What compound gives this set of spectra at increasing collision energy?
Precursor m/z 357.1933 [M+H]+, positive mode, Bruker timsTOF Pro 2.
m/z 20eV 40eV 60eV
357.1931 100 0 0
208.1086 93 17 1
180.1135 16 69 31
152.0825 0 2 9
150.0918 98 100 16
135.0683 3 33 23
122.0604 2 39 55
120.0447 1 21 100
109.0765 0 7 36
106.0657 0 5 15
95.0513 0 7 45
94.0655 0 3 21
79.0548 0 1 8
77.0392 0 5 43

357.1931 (C19H25N4O3+) rules the low-energy spectrum, and 120.0447 (C7H6NO+) rules the high-energy one.
- Major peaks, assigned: 208.1086 C10H14N3O2+; 180.1135 C9H14N3O+; 150.0918 C9H12NO+; 122.0604 C7H8NO+; 120.0447 C7H6NO+; 109.0765 C6H9N2+; 106.0657 C7H8N+; 95.0513 C6H7O+
- Molecular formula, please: C19H24N4O3
- Translate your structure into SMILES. CCOc1ccccc1N1CC(C(=O)Nc2c(C)nn(C)c2C)CC1=O
